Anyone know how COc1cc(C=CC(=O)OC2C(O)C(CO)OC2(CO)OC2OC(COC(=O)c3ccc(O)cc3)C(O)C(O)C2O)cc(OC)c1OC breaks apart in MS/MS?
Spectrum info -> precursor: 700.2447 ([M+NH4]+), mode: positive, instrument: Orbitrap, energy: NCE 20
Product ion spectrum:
strong (>30%): 221.0808 [C12H13O4+] 383.1332 [C18H23O9+]
medium (5-30%): 283.0812 [C13H15O7+] 121.0283 [C7H5O2+]
weak (<5%): 139.0388 [C7H7O3+] 265.0702 [C13H13O6+]
